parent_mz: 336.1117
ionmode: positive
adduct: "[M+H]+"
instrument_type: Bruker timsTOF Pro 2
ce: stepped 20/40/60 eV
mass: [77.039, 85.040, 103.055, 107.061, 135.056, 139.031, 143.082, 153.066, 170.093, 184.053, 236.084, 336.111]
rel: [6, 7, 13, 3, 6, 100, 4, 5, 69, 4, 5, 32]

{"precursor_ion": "C16H19ClN3O3+", "formula": "C16H18ClN3O3", "rdbe": "9", "smiles": "Cc1cccc(CC(=O)NC2COCC2Oc2cn[nH]c2)c1Cl"}
